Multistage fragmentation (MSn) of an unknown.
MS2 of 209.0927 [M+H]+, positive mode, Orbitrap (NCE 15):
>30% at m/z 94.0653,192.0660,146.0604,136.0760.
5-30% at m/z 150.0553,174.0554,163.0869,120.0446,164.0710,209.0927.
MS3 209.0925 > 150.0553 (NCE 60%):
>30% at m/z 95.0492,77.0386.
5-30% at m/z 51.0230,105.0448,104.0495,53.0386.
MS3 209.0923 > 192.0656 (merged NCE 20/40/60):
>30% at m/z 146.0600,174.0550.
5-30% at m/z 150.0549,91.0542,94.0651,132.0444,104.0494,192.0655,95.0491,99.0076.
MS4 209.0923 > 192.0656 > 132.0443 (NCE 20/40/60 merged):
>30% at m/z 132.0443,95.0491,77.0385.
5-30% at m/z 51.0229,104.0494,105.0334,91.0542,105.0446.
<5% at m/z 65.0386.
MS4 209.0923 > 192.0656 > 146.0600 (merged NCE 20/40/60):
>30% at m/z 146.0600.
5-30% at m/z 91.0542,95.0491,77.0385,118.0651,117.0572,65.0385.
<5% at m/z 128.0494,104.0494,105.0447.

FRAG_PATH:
C10H13N2O3+ -(C2H5NO)-> C8H8NO2+
C10H13N2O3+ -(H3N)-> C10H10NO3+ -(C2H4O2)-> C8H6NO+
C10H13N2O3+ -(H3N)-> C10H10NO3+ -(CH2O2)-> C9H8NO+
Formula: C10H12N2O3
Class: Organic oxygen compounds > Organooxygen compounds > Carbonyl compounds
Np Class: Amino acids and Peptides; Small peptides
Smiles: C(C(=O)c1ccccc1N)C(N)C(=O)O
